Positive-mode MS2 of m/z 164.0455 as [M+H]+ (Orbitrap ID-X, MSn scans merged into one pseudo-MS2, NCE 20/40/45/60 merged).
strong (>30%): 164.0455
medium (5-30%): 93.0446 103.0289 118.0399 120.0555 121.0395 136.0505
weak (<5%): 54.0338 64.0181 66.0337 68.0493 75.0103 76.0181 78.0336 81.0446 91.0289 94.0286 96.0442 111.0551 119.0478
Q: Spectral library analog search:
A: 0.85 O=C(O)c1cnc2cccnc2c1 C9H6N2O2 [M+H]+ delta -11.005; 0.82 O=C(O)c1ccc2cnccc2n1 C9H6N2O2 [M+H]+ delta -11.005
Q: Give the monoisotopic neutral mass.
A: 163.0382
Q: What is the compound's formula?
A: C7H5N3O2
Q: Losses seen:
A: CO (carbon monoxide) to 136.0505, CO2 (carbon dioxide) to 120.0555, CH2O2 (formic acid (or H2O + CO)) to 118.0399
Q: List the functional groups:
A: carboxylic acid, pyridine, imidazole
Q: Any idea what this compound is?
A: 3H-IMIDAZO[4,5-B]PYRIDINE-6-CARBOXYLIC ACID
Q: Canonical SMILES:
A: O=C(O)c1cnc2nc[nH]c2c1
